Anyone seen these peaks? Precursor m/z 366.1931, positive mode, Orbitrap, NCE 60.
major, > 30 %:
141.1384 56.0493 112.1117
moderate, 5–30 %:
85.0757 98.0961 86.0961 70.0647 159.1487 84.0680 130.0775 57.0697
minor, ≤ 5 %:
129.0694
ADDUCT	[M+H]+
FORMULA	C19H28ClN3O2
SMILES	C1C(NC(=O)N2CCN(CC(C)(C)O)CC2)CC1c1ccc(Cl)cc1
